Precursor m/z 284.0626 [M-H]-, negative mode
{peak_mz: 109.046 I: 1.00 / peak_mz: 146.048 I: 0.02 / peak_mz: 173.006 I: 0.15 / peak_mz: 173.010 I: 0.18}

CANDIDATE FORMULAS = C10H18ClFNO3P (+0.7 ppm), C10H12FN5O2S (+1.1 ppm), C14H17Cl2NO (+4.1 ppm); 35 CHNOPSFCl formulas within 10 ppm
FORMULA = C10H12FN5O2S
FRAGMENTS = 109.046 C7H6F-
SMILES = Cc1cc(S(=O)(=O)NCc2nnnn2C)ccc1F
INSTRUMENT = Bruker timsTOF Pro 2
COLLISION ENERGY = 40 eV
CCS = 161.0
